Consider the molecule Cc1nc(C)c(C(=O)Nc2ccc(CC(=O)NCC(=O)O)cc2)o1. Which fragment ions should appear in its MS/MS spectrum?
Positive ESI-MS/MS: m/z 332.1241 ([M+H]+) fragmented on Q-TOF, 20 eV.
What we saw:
332.125 14 C16H18N3O5+
286.120 4 C15H16N3O3+
275.103 2
257.093 66 C14H13N2O3+
229.098 100 C13H13N2O2+
124.040 5 C6H6NO2+
CCS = 166.9
